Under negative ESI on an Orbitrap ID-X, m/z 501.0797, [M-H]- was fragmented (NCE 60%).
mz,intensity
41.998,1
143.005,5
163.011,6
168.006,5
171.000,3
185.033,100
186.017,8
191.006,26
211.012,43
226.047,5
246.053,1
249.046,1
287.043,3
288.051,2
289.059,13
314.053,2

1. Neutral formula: C24H12F6N4O2
2. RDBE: 18
3. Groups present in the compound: amide, nitrile, benzene ring, trifluoromethyl
4. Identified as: DJ-V-159
5. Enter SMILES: N#Cc1ccc(NC(=O)c2cccc(C(=O)Nc3ccc(C#N)c(C(F)(F)F)c3)c2)cc1C(F)(F)F
